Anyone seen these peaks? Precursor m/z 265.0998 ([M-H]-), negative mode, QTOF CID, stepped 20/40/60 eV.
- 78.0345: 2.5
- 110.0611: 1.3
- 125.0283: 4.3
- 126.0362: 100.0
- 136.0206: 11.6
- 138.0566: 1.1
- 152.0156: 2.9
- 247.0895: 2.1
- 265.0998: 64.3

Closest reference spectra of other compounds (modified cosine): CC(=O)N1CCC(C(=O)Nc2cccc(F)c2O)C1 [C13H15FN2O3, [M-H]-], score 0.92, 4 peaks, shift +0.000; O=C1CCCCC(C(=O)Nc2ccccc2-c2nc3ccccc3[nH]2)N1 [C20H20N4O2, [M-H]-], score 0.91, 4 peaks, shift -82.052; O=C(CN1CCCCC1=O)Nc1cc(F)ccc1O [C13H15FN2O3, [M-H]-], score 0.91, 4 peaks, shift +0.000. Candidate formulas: C13H15FN2O3 (+1.5 ppm), C8H16ClFN6O (+4.7 ppm), C11H15ClN6 (+9.0 ppm); 21 CHNOPSFCl formulas within 10 ppm. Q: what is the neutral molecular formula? C13H15FN2O3. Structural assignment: N(C(=O)C1CC(C)CC(=O)N1)c1cccc(F)c1O.
